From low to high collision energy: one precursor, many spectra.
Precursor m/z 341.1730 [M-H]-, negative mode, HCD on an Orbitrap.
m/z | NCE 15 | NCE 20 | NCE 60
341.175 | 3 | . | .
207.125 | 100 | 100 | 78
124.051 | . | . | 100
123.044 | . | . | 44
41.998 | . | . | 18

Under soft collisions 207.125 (C10H15N4O-) leads; under hard collisions 124.051 (C5H6N3O-) leads.
{"formula": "C17H22N6O2", "smiles": "O=C(NCc1ccncc1)N1CCC(n2nc(C3CC3)[nH]c2=O)CC1"}
